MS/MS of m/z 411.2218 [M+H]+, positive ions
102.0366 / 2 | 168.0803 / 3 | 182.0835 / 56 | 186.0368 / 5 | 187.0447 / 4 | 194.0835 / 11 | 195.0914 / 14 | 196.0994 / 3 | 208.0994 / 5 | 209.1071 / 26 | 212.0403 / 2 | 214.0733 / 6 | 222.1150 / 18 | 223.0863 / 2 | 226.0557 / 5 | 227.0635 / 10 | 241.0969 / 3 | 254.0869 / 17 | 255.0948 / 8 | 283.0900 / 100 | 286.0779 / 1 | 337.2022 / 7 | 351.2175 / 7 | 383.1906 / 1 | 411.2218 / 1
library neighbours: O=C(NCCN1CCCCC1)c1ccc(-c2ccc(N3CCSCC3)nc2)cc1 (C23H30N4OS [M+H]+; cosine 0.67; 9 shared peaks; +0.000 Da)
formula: C23H30N4OS
fragments: 283.0900 C16H15N2OS+; 209.1071 C14H13N2+; 182.0835 C12H10N2+
name: 4-{5-[4-(4-PROPYLPIPERAZINE-1-CARBONYL)PHENYL]PYRIDIN-2-YL}THIOMORPHOLINE
smiles: C1CN(CCC)CCN1C(=O)c1ccc(-c2ccc(N3CCSCC3)nc2)cc1
instrument: Orbitrap ID-X
collision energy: NCE 60%
